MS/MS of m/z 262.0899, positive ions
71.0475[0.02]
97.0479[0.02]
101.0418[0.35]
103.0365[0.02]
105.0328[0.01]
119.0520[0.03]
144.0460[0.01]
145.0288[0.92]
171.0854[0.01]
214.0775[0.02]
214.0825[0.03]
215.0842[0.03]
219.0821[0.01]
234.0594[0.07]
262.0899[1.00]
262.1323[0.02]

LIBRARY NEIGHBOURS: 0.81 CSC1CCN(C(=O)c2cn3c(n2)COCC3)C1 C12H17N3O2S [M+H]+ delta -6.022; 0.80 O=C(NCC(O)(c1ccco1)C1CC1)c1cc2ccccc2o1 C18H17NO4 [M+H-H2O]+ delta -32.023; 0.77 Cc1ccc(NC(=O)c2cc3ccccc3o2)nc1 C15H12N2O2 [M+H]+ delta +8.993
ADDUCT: [M+H-H2O]+
FORMULA: C14H17NO3S
FRAGMENTS: 234.0594 C12H12NO2S+; 145.0288 C9H5O2+; 101.0418 C5H9S+
NEUTRAL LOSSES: C2H4 (ethylene) to 234.0594
GROUPS: amide; alcohol; thioether; benzene ring; furan
SMILES: CSCC(CCO)NC(=O)c1coc2ccccc12
INSTRUMENT: Bruker timsTOF Pro 2
COLLISION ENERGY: 20 eV
CCS: 155.3
